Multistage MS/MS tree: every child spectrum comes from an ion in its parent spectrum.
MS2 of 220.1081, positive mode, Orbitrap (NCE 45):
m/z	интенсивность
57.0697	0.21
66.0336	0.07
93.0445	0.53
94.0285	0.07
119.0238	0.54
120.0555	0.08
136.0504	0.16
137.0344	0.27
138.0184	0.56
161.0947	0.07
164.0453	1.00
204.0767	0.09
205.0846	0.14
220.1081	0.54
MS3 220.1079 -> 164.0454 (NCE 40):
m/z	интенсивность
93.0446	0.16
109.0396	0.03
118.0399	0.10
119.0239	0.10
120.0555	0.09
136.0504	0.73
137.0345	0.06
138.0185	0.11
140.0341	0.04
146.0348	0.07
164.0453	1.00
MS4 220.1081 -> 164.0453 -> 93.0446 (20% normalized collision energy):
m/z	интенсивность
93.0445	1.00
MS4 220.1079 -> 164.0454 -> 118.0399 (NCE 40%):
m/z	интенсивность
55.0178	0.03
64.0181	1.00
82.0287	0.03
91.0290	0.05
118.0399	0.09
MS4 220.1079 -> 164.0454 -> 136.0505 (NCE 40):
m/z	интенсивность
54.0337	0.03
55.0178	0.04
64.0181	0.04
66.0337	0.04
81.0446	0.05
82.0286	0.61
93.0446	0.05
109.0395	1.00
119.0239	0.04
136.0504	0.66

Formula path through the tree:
C11H14N3O2+ -(C4H8)-> C7H6N3O2+ -(CH2O2)-> C6H4N3+
C11H14N3O2+ -(C4H8)-> C7H6N3O2+ -(CO)-> C6H6N3O+
Which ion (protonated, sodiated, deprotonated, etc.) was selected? [M+H]+
What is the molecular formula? C11H13N3O2
Q: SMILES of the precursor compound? CC(C)(C)c1nnc2ccc(C(=O)O)cn12
